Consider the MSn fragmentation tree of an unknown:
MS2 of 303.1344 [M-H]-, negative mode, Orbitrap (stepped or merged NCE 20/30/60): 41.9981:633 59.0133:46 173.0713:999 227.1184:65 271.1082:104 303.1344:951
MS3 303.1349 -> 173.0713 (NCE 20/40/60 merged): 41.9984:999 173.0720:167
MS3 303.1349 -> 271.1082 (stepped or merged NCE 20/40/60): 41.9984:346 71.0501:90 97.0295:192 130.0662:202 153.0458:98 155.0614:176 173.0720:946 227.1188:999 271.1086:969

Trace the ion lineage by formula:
C16H19N2O4- -(C6H10O3)-> C10H9N2O-
C16H19N2O4- -(CH4O)-> C15H15N2O3-
FORMULA	C16H20N2O4
SMILES	COCC(C)(CC(=O)O)NC(=O)c1cccc2c1ccn2C
